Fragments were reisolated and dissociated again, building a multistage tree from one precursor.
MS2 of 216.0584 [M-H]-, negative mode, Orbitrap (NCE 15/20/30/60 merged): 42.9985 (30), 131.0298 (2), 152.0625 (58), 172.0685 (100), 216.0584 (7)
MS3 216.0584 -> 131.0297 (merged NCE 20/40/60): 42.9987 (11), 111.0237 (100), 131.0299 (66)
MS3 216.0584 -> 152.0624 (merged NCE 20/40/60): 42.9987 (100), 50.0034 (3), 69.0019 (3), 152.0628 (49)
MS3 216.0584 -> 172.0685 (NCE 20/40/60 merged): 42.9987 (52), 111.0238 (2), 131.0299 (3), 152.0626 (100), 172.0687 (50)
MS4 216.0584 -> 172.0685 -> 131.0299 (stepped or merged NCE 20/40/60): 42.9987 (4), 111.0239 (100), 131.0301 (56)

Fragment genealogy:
C8H8F2N3O2- -(C4H5O2)-> C4H3F2N3-
C8H8F2N3O2- -(CHFO2)-> C7H7FN3-
C8H8F2N3O2- -(CO2)-> C7H8F2N3- -(C3H5)-> C4H3F2N3-
Question: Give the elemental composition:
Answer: C8H9F2N3O2
Question: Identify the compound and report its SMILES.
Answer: O=C(O)C1CCc2nnc(C(F)F)n2C1
Question: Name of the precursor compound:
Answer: 3-(difluoromethyl)-5H,6H,7H,8H-[1,2,4]triazolo[4,3-a]pyridine-6-carboxylic acid
